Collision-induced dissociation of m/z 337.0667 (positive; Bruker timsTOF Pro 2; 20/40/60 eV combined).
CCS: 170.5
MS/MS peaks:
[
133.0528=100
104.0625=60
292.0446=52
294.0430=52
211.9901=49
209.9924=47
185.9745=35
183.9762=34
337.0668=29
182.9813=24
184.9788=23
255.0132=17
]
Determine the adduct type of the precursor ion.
[M+H]+
Calculate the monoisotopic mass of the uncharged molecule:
336.0586
What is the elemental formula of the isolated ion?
C14H18BrN4O+
Major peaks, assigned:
292.0446 C13H15BrN3+, 255.0132 C10H12BrN2O+, 209.9924 C9H9BrN+, 183.9762 C7H7BrN+, 182.9813 C8H8Br+
Which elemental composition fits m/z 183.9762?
C7H7BrN+
Precursor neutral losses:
CH3NO (formamide (or NH3 + CO)) to 292.0446
Composition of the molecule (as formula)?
C14H17BrN4O
Unsaturation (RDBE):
8
Which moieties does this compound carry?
amide; secondary amine; benzene ring; pyrazole; aryl bromide
What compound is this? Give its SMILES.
Cc1cnn(CCNC(C(N)=O)c2ccc(Br)cc2)c1
